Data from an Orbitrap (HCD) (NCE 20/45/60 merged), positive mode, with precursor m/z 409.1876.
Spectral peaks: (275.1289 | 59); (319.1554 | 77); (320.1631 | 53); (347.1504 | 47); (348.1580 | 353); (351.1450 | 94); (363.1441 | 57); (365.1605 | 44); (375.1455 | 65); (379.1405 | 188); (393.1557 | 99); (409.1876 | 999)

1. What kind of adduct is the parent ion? [M+H]+
2. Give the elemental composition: C22H24N4O4
3. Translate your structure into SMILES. COc1cc(-c2cc(-c3ccncc3)nc(N3CCOCC3)n2)cc(OC)c1OC
